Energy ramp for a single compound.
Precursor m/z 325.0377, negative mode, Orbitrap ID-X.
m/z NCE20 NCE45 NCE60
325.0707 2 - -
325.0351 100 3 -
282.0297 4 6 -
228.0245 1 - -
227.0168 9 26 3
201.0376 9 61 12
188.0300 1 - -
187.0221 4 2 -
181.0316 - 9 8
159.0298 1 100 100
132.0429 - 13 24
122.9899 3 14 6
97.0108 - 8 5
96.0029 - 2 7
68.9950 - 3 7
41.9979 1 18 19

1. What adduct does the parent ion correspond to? [M-H]-
2. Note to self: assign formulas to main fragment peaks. 227.0168 C8H2F3N4O-, 122.9899 C6H3OS-, 41.9979 CNO-
3. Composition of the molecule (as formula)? C13H9F3N4OS
4. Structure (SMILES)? O=C(Cc1cccs1)Nc1cnc2cc(C(F)(F)F)nn2c1
